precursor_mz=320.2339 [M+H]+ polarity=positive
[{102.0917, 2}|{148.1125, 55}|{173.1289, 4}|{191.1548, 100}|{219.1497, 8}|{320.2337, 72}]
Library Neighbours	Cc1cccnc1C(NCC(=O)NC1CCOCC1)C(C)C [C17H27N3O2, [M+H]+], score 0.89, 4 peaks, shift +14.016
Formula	C18H29N3O2
Fragments	219.1497 C13H19N2O+, 191.1548 C12H19N2+, 148.1125 C10H14N+
Smiles	Cc1cccnc1C(NC(C)C(=O)NCC1CCCO1)C(C)C
Name	2-{[2-methyl-1-(3-methylpyridin-2-yl)propyl]amino}-N-[(oxolan-2-yl)methyl]propanamide
Instrument	Bruker timsTOF Pro 2
Collision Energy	20 eV
Ccs	182.1
